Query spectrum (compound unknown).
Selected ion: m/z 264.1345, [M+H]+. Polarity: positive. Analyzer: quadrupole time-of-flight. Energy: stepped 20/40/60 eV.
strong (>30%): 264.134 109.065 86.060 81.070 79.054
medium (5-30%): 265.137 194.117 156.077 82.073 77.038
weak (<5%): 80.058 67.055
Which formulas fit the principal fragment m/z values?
156.077 C6H10N3O2+; 109.065 C7H9O+; 86.060 C4H8NO+; 81.070 C6H9+; 79.054 C6H7+
Any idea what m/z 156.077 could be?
C6H10N3O2+
Precursor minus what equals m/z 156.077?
C7H8O
Formula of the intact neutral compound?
C13H17N3O3
Canonical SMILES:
O=C(C1CC1C1CC1)N1CCOCC1c1ncon1
